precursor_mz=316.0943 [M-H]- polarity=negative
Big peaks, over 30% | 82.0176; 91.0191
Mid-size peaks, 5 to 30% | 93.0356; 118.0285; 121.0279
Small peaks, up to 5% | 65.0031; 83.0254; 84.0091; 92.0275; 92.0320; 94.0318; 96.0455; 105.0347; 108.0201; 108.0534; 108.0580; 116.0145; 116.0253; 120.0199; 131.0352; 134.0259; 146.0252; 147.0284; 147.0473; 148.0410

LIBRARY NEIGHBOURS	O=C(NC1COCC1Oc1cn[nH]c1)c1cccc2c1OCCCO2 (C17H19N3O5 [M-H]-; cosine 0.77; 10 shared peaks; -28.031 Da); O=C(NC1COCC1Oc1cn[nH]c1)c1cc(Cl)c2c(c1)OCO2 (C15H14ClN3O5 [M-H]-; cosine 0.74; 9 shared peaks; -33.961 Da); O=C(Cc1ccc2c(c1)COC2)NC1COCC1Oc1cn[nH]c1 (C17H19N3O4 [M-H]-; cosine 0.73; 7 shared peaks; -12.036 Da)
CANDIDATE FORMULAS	C15H15N3O5 (+1.3 ppm), C10H18F3N3O3S (-1.6 ppm), C13H20NO6P (-3.9 ppm), C8H20FN5O3S2 (+7.6 ppm); 51 CHNOPSFCl formulas within 10 ppm
FORMULA	C15H15N3O5
PRECURSOR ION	C15H14N3O5-
SMILES	O=C(NC1COCC1Oc1cn[nH]c1)c1ccc2c(c1)OCO2
INSTRUMENT	Bruker timsTOF Pro 2
COLLISION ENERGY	60 eV
CCS	173.5
